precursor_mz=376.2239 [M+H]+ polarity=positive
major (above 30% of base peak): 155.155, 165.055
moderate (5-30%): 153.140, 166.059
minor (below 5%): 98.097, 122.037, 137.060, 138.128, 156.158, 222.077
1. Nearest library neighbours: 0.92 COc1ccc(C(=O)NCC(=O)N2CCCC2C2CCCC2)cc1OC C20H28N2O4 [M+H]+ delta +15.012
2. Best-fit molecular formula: C20H29N3O4
3. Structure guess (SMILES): COc1ccc(C(=O)NCC(=O)N2CC3CCCCN3CC2C)cc1OC
4. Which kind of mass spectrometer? Bruker timsTOF Pro 2
5. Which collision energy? 40 eV
6. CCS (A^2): 193.1
